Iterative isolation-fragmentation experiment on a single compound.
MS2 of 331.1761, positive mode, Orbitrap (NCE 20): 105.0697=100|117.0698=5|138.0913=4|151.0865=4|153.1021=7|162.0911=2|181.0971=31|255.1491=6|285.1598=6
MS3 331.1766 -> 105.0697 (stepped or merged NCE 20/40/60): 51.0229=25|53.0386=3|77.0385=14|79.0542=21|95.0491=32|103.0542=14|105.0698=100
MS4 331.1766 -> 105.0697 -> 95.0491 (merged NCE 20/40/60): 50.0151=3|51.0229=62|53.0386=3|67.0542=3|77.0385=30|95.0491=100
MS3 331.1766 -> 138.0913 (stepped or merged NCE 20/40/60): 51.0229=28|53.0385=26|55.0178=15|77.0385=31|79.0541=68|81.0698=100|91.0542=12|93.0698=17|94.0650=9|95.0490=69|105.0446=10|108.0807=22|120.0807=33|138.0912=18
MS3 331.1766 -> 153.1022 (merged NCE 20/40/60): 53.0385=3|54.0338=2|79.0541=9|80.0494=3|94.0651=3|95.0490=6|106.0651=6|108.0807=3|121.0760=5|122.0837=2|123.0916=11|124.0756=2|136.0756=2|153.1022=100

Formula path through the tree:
C17H23N4O3+ -(C9H14N4O3)-> C8H9+
Q: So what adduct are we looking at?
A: [M+H]+
Q: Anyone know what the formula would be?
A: C17H22N4O3
Q: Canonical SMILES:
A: CC(NC(=O)Cn1cc(C2(O)CCOCC2)nn1)c1ccccc1
